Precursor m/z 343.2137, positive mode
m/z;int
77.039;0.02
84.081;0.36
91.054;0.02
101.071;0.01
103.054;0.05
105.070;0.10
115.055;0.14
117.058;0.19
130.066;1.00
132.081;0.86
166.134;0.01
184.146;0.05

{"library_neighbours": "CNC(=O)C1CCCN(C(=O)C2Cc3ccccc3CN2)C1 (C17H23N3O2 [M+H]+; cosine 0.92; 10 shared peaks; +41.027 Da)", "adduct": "[M+H]+", "formula": "C19H26N4O2", "precursor_ion": "C19H27N4O2+", "diagnostic_ions": "84.081 = tetrahydropyridinium (piperidine type); 77.039 = phenyl", "smiles": "O=C(C1Cc2ccccc2CN1)N1CCCC(N2CCNCC2=O)C1", "name": "1-[1-(1,2,3,4-tetrahydroisoquinoline-3-carbonyl)piperidin-3-yl]piperazin-2-one", "instrument": "Bruker timsTOF Pro 2", "collision_energy": "60 eV", "ccs": "181.7"}
